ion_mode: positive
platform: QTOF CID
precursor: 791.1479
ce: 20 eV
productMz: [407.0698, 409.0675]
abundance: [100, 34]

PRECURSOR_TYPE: [2M+Na]+
Assigned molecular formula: C19H14ClFN4O2
